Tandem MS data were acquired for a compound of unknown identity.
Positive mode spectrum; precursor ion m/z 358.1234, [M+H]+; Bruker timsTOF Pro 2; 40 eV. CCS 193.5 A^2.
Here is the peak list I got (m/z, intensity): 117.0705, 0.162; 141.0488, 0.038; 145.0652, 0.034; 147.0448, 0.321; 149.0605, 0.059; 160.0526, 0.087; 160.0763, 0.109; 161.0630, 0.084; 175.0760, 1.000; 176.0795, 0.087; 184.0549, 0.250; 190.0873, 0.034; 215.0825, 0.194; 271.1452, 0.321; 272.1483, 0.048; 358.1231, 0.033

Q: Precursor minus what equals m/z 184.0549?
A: C11H10O2
Q: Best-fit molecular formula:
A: C18H19N3O3S
Q: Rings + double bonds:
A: 11
Q: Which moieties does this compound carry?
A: amide, benzene ring
Q: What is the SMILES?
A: c1cc(CC)cc2c(=O)cc(C(=O)Nc3nnc(CC(C)C)s3)oc12
